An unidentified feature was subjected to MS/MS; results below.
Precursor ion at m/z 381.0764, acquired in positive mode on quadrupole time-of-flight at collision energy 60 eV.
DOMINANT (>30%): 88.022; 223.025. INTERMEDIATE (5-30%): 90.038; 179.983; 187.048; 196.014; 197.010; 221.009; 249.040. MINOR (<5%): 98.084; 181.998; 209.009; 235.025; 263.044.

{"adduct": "[M+H]+", "formula": "C14H16ClF3N4OS", "name": "1-[3-chloro-5-(trifluoromethyl)pyridin-2-yl]-4-(1,3-thiazolidine-4-carbonyl)piperazine", "smiles": "O=C(C1CSCN1)N1CCN(c2ncc(C(F)(F)F)cc2Cl)CC1"}
